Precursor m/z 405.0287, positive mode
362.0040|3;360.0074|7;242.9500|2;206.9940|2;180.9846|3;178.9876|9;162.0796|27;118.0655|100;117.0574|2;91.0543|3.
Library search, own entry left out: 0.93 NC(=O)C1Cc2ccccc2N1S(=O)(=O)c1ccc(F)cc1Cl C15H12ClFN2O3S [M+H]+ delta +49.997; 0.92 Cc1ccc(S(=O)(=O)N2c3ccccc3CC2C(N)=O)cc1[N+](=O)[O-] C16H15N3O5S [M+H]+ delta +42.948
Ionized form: [M+H]+
Formula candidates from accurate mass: C16H12ClF3N2O3S (+1.2 ppm), C18H10ClF5O3 (-6.0 ppm), C10H10F6O10 (+8.9 ppm), C15H12Cl2F2N4O3 (-10.0 ppm); 279 CHNOPSFCl formulas within 10 ppm
Based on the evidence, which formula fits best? C16H12ClF3N2O3S
Proposed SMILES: NC(=O)C1Cc2ccccc2N1S(=O)(=O)c1ccc(Cl)c(C(F)(F)F)c1
Instrument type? Bruker timsTOF Pro 2
Energy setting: 20/40/60 eV combined
CCS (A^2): 182.4
